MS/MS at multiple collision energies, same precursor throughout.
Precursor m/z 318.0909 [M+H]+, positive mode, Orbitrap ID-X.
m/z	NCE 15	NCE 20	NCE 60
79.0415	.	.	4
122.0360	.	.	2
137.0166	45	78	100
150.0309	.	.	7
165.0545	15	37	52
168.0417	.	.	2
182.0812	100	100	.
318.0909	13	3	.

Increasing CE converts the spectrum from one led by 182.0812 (C9H12NO3+) to one led by 137.0166 (C6H5N2S+).
Assigned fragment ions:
182.0812 C9H12NO3+, 165.0545 C9H9O3+, 137.0166 C6H5N2S+
Anyone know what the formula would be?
C15H15N3O3S
Structure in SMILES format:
COc1cccc(OC)c1C(=O)NC(=S)Nc1cccnc1
